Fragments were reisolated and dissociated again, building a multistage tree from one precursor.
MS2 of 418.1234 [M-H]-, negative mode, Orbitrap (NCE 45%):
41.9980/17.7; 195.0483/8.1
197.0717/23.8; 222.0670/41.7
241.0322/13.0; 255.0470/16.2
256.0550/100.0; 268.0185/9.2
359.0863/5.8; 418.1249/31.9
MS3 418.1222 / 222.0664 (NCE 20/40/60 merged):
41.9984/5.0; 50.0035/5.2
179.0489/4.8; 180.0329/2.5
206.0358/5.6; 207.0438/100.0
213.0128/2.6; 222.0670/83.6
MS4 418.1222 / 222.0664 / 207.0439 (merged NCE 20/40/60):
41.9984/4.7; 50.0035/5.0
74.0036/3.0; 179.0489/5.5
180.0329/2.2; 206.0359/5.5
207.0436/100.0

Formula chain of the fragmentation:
C23H20N3O3S-, minus C10H12O2S gives C13H8N3O-, minus CH3 gives C12H5N3O-
Formula: C23H21N3O3S
Smiles: COc1cccc(CCC(=O)Nc2ccc3c(c2)Sc2ncccc2C(=O)N3C)c1
